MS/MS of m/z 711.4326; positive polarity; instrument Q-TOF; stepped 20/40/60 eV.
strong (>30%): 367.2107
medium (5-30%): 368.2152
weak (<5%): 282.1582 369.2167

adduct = [2M+Na]+
formula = C19H28N4O2
smiles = CC(C)NC(=O)N1CCCC1C(=O)N1CCN(C)c2ccccc2C1
